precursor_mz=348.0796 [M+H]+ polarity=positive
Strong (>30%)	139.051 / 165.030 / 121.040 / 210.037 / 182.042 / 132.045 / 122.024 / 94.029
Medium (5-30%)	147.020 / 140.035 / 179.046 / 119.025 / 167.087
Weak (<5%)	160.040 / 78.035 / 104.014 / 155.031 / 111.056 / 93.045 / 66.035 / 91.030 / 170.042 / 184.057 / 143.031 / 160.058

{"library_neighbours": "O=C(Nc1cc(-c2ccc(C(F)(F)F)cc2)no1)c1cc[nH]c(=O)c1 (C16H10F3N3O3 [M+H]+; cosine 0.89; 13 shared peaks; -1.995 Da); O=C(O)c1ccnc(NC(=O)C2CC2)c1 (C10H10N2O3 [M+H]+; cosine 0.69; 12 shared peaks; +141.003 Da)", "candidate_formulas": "C16H11F2N3O4 (+1.6 ppm), C11H14FN5O5S (+6.8 ppm), C14H10F5N3O2 (+8.7 ppm), C13H21ClF3NS2 (-9.5 ppm); 103 CHNOPSFCl formulas within 10 ppm", "formula": "C16H11F2N3O4", "fragments": "210.037 C10H6F2NO2+, 182.042 C9H6F2NO+, 121.040 C6H5N2O+", "groups": "amide, benzene ring, pyridine", "smiles": "O=C(Nc1cc(-c2ccc(OC(F)F)cc2)no1)c1cc[nH]c(=O)c1", "instrument": "Bruker timsTOF Pro 2", "collision_energy": "40 eV", "ccs": "186.6"}
